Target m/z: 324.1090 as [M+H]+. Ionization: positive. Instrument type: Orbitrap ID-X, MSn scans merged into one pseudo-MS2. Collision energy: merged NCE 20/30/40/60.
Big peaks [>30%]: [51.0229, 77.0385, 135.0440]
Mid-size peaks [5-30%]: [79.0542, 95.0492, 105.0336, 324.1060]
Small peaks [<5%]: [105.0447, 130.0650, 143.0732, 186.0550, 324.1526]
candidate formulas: C16H13N5O3 (-0.4 ppm), C11H14ClN9O (+2.3 ppm), C11H22ClN5S2 (+3.7 ppm); 26 CHNOPSFCl formulas within 5 ppm
formula: C16H13N5O3
diagnostic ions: 135.0440 = methylenedioxybenzyl or methoxybenzoyl, 77.0385 = phenyl
smiles: n1nc(-n2cccn2)ccc1C(=O)NCc1ccc2c(c1)OCO2
